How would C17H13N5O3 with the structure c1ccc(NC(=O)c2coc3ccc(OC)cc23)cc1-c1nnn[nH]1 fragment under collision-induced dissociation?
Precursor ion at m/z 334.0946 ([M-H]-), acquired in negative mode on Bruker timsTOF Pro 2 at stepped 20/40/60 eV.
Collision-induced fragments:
132.0220: 46, 206.0615: 88 = C14H8NO-, 207.0691: 86, 218.0610: 65 = C15H8NO-, 234.0568: 254 = C15H8NO2-, 235.0643: 378, 246.0565: 50 = C16H8NO2-, 262.0511: 226, 263.0594: 1000, 278.0826: 251, 306.0886: 759, 334.0947: 534 = C17H12N5O3-
Ion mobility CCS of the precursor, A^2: 177.8
